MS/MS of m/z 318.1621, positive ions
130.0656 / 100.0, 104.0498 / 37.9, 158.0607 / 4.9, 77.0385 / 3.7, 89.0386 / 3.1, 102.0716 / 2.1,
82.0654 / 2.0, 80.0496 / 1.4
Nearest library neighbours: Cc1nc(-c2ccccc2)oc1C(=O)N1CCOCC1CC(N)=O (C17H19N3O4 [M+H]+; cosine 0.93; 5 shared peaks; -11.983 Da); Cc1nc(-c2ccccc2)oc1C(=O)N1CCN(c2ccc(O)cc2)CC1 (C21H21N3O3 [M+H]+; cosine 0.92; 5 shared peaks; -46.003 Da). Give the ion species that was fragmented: [M+H]+. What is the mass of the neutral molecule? 317.1540. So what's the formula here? C17H20FN3O2. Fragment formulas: 130.0656 C9H8N+; 77.0385 C6H5+. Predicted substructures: amide, secondary amine, benzene ring, pyrrolidine. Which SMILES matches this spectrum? c1ccccc1-c1nc(C)c(C(=O)N2CC(F)CC2CNC)o1. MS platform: Bruker timsTOF Pro 2. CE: 60 eV. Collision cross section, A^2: 179.8.
